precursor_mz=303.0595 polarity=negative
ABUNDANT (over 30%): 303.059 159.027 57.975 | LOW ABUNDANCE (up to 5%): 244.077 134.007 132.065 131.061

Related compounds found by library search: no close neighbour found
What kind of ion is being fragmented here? [M-H]-
Mass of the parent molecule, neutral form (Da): 304.0670
Top-ranked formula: C18H12N2OS
From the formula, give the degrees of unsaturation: 14
Propose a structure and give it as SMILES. O=c1c2ccccc2nc(S)n1-c1cccc2ccccc12
MS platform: Orbitrap ID-X, MSn scans merged into one pseudo-MS2
Energy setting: NCE 20/40/45/60 merged
